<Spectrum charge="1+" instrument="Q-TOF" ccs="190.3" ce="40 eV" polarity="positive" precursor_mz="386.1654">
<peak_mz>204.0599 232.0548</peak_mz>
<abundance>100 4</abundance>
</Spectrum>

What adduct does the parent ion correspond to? [M+H]+. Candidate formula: C19H23N5O2S. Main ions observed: 232.0548 C11H10N3OS+, 204.0599 C10H10N3S+. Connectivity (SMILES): O=C(NC1CN(C(=O)C2CCCN2c2ncnc3sccc23)C1)C1CCC1.
